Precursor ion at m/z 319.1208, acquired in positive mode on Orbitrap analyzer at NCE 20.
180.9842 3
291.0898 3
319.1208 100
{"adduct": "[M+H]+", "formula": "C17H19ClN2O2", "smiles": "CCOC(=O)C1CCN(c2ccnc3cc(Cl)ccc23)CC1"}
